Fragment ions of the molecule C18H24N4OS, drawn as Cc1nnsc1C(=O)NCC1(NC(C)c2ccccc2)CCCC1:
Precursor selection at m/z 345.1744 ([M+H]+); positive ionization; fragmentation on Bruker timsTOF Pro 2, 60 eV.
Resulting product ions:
162.0921 / 6;
105.0703 / 100 C8H9+;
103.0545 / 22 C8H7+;
101.0172 / 4 C3H5N2S+;
81.0702 / 6 C6H9+;
79.0546 / 28 C6H7+;
77.0389 / 27 C6H5+
CCS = 184.8
